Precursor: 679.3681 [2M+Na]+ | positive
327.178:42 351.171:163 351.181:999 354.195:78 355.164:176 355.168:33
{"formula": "C18H24N4O2", "rdbe": "9", "instrument": "Bruker timsTOF Pro 2", "collision_energy": "20 eV", "ccs": "249.0"}
